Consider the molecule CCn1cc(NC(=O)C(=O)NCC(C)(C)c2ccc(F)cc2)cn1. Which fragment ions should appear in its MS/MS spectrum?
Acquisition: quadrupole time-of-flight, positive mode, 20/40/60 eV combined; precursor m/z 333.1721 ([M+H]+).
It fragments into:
strong (>30%): 110.035 [C4H4N3O+] 138.067 [C6H8N3O+] 333.172 [C17H22FN4O2+]
medium (5-30%): 82.040 [C3H4N3+] 109.044 [C7H6F+]
weak (<5%): 95.061 [C5H7N2+] 112.087 [C5H10N3+] 151.092 [C10H12F+]
